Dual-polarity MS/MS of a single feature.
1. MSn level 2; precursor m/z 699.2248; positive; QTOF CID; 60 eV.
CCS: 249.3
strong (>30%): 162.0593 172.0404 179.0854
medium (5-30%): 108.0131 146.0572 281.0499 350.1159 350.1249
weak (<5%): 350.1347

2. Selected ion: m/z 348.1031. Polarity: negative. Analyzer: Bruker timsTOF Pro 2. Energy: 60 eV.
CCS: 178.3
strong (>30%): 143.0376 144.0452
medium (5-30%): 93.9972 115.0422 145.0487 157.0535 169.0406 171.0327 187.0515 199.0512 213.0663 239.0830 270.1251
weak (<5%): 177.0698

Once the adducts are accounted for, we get 349.1088 from 699.2248 as [2M+H]+; 349.1104 from 348.1031 as [M-H]-.
Question: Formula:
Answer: C16H19N3O4S
Question: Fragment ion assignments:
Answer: from the [M-H]- precursor, 239.0830 C14H11N2O2-; 199.0512 C11H7N2O2-; 171.0327 C10H5NO2-; 169.0406 C10H5N2O-; 144.0452 C9H6NO-
Question: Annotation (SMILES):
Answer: CS(=O)(=O)N1CCCC1CNC(=O)c1c[nH]c2ccccc2c1=O
Question: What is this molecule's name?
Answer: N-{[(2R)-1-methanesulfonylpyrrolidin-2-yl]methyl}-4-oxo-1,4-dihydroquinoline-3-carboxamide
